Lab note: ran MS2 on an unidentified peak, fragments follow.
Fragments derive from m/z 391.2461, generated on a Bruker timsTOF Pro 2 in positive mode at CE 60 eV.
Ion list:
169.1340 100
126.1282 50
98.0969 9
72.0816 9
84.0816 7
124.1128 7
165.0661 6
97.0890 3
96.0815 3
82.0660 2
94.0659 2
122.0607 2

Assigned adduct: [M+H]+. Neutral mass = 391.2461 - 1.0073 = 390.2388 Da.
Searched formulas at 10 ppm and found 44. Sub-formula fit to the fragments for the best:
C19H30N6O3 +2.3 ppm, 100%
C14H31ClN10O +4.5 ppm, 100%
C13H31N10O2P +4.9 ppm, 100%
C14H28F2N10O -7.0 ppm, 100%
Coverage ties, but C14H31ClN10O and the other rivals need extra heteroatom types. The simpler C19H30N6O3 is right (+2.3 ppm; RDBE 8).
Reading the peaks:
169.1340 C9H17N2O+, loss of C10H14N4O2
165.0661 C8H9N2O2+, loss of C11H22N4O
126.1282 C8H16N+, loss of C11H15N5O3
124.1128 C8H14N+, loss of C11H17N5O3
98.0969 C6H12N+, loss of C13H19N5O3
97.0890 C6H11N+, loss of C13H20N5O3
84.0816 C5H10N+, loss of C14H21N5O3; tetrahydropyridinium (piperidine type)
72.0816 C4H10N+, loss of C15H21N5O3
Substructure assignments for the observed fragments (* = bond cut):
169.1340 *C(=O)NCC1CCN(CC)CC1
165.0661 *C(=O)N1CC(N2CC(*)CC2=O)C1
126.1282 *CC1CCN(CC)CC1
124.1128 *CC1CCN(CC)CC1
All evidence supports C19H30N6O3 with the connectivity CCN1CCC(CNC(=O)N2CC(N3CC(c4nc(C)no4)CC3=O)C2)CC1.
